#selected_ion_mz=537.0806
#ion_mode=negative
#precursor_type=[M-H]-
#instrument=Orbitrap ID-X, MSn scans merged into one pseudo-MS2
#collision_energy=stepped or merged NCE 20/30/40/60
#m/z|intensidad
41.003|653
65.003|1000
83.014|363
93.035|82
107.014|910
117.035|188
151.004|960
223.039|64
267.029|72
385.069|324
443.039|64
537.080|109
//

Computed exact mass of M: 538.0900
Formula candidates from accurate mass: C18H16ClFN10O7 (+0.5 ppm), C12H25ClF5N8O2PS2 (-1.8 ppm), C30H18O10 (-3.9 ppm), C25H17F3N6OS2 (+4.0 ppm), C14H30Cl2F2N4O7S2 (-4.1 ppm); 370 CHNOPSFCl formulas within 5 ppm
Molecular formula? C30H18O10
State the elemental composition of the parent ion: C30H17O10-
Peak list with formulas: 443.039 C24H11O9-; 385.069 C23H13O6-; 267.029 C15H7O5-; 223.039 C14H7O3-; 151.004 C7H3O4-; 93.035 C6H5O-
Chemotaxonomic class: Biflavonoids and polyflavonoids
2D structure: c12cc(O)cc(O)c1c(=O)c(-c1c(O)cc(O)c3c(=O)cc(-c4ccc(O)cc4)oc13)c(-c1ccc(O)cc1)o2
Structure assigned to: 3,8'-Biapigenin
